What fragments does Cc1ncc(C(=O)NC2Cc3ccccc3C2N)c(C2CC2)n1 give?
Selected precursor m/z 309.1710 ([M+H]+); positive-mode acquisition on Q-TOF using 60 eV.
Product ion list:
tall, >30% | 65.0383, 92.0505, 93.0332, 106.0643
medium, 5-30% | 77.0383, 89.0380, 117.0436, 131.0586, 132.0686, 157.0856, 160.0642, 210.0888
